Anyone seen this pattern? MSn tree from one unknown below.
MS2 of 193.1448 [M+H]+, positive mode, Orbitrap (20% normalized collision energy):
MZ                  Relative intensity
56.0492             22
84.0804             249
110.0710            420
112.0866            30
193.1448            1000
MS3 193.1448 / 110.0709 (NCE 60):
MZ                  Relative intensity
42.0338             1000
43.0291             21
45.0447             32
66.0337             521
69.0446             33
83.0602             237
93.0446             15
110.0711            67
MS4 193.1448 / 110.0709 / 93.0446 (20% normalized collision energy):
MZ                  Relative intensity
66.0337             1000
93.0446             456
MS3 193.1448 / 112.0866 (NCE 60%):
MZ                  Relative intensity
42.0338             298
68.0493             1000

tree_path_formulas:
C10H17N4+, minus C5H9N gives C5H8N3+, minus H3N gives C5H5N2+
Formula	C10H16N4
Smiles	Cc1cc(NC2CCNCC2)ncn1
